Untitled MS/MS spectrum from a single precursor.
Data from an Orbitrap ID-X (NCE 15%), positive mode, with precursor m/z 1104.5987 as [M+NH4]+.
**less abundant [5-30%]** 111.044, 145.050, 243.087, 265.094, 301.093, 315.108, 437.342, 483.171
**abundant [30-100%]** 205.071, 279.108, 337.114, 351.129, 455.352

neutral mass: 1086.5611
precursor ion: C54H90NO22+
fragments: 455.352 C30H47O3+; 437.342 C30H45O2+; 351.129 C14H23O10+; 337.114 C13H21O10+; 301.093 C13H17O8+; 279.108 C11H19O8+; 205.071 C8H13O6+; 111.044 C6H7O2+
formula: C54H86O22
rdbe: 12
class: Terpene glycosides
groups: carboxylic acid, ester, alcohol, glycoside
smiles: CC(=O)OC1C(O)COC(OC2C(C)OC(OC3C(OC4C(OC5CCC6(C)C(CCC7(C)C6CC=C6C8CC(C)(C)CCC8(C(=O)O)CCC67C)C5(C)CO)OC(CO)C(O)C4O)OCC(O)C3O)C(O)C2O)C1O
